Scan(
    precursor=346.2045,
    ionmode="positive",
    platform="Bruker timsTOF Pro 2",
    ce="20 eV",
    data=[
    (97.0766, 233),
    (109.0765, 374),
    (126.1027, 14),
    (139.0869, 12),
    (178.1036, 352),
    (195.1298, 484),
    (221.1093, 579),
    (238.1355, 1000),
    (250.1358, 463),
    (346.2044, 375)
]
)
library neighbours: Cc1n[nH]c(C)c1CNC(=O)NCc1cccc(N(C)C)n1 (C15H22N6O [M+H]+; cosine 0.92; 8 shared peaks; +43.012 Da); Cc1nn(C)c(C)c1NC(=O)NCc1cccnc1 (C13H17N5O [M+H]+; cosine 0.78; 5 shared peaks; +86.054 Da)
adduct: [M+H]+
candidate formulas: C20H28ClN3 (+0.1 ppm), C10H26ClF2N9 (+1.3 ppm), C18H24FN5O (+2.1 ppm), C16H29FN3O2P (-2.7 ppm), C10H28FN7O3S (+4.0 ppm); 27 CHNOPSFCl formulas within 10 ppm
formula: C18H24FN5O
precursor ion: C18H25FN5O+
fragments: 238.1355 C12H17FN3O+, 221.1093 C12H14FN2O+, 195.1298 C11H16FN2+
smiles: Cc1n[nH]c(C)c1CNC(=O)NC1CCCN(c2ccccc2F)C1
